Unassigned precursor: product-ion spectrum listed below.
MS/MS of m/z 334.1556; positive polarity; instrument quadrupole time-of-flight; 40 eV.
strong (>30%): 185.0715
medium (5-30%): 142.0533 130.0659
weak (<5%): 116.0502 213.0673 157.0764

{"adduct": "[M+H]+", "neutral_mass": "333.1477", "precursor_ion": "C20H20N3O2+", "fragments": "213.0673 C12H9N2O2+, 185.0715 C11H9N2O+, 142.0533 C9H6N2+, 130.0659 C9H8N+, 116.0502 C8H6N+", "formula": "C20H19N3O2", "rdbe": "13", "groups": "amide, benzene ring", "smiles": "Cc1ccc(N(C)C(=O)c2nn(-c3ccccc3)c(C)cc2=O)cc1"}
